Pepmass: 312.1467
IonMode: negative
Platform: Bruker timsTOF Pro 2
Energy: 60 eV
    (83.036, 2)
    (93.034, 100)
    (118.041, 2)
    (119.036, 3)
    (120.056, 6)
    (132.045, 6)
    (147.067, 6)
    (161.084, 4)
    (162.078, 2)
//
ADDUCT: [M-H]-
CANDIDATE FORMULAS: C16H19N5O2 (+0.3 ppm), C12H24FNO7 (+0.9 ppm), C13H23ClF3N3 (+2.3 ppm), C11H22F3N5S (-2.6 ppm), C13H25F2NO3S (+5.3 ppm); 25 CHNOPSFCl formulas within 10 ppm
FORMULA: C16H19N5O2
PRECURSOR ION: C16H18N5O2-
FRAGMENTS: 161.084 C8H9N4-, 147.067 C7H7N4-, 93.034 C6H5O-
SMILES: CCc1cc(NCC(O)COc2ccccc2)n2ncnc2n1
